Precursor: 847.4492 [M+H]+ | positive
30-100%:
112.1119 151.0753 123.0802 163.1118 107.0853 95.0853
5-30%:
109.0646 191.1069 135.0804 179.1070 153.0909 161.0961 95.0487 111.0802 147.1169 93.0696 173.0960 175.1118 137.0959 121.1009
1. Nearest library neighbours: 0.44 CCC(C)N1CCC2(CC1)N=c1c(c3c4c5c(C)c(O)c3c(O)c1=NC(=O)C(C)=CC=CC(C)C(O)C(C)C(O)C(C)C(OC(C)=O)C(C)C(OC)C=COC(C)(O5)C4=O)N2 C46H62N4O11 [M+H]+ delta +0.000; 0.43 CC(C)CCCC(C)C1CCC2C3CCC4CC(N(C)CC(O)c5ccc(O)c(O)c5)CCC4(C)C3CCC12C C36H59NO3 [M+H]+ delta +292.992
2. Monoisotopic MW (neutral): 846.4415
3. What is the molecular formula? C46H62N4O11
4. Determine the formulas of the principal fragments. 121.1009 C9H13+; 112.1119 C7H14N+; 107.0853 C8H11+; 95.0853 C7H11+; 93.0696 C7H9+
5. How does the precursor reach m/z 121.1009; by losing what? C37H50N4O11
6. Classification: Phenylpropanoids and polyketides > Macrolactams
7. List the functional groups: ester; lactam; ketone; phenol; alcohol; methoxy; tertiary amine
8. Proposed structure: COC1C=COC2(C)Oc3c(C)c(O)c4c(O)c(c5c(c4c3C2=O)=NC2(CCN(CC(C)C)CC2)N=5)NC(=O)C(C)=CC=CC(C)C(O)C(C)C(O)C(C)C(OC(C)=O)C1C
9. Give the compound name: rifabutin
10. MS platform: Orbitrap ID-X
11. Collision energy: 30% (normalized)
